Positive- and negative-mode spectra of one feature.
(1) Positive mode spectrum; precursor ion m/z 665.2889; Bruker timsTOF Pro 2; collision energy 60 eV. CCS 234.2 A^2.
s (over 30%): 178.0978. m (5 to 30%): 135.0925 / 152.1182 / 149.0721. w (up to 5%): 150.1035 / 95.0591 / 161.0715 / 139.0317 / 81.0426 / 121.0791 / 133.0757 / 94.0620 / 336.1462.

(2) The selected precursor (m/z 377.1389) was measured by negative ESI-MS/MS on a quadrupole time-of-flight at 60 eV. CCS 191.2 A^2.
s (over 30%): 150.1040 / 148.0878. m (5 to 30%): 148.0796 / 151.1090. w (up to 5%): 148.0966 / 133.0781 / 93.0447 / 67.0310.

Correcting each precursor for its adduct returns 332.1408 from 665.2889 as [2M+H]+; 332.1407 from 377.1389 as [M+HCOO]-.
1. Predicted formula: C17H21ClN4O
2. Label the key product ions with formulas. from the [2M+H]+ precursor, 178.0978 C9H12N3O+; 152.1182 C8H14N3+; 150.1035 C8H12N3+; 135.0925 C8H11N2+
3. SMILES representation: Cc1ccc(Cl)cc1CNC(=O)N1CCC(c2ccn[nH]2)CC1
